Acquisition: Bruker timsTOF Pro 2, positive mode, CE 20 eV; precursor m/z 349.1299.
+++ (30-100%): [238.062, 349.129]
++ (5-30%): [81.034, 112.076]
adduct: [M+H]+
candidate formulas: C19H16N4O3 (+1.1 ppm), C15H25Cl2F3O (-2.4 ppm), C17H21N2O4P (-3.6 ppm), C9H22FN4O7P (+4.6 ppm), C15H22ClFN2O4 (-7.4 ppm); 89 CHNOPSFCl formulas within 10 ppm
formula: C19H16N4O3
fragments: 238.062 C13H8N3O2+, 112.076 C6H10NO+, 81.034 C5H5O+
rdbe: 14
smiles: CN(Cc1ccco1)C(=O)Nc1ccc(Oc2cccc(C#N)c2)nc1
